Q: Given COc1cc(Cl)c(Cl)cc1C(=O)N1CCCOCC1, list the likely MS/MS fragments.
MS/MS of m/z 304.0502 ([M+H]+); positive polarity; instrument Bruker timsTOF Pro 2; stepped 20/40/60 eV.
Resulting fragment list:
96.985 35
108.985 36 C6H2Cl+
111.000 33 C6H4Cl+
131.954 44 C5H2Cl2+
144.962 89 C6H3Cl2+
159.949 293 C6H2Cl2O+
187.944 72 C7H2Cl2O2+
202.967 999 C8H5Cl2O2+
304.051 65 C13H16Cl2NO3+
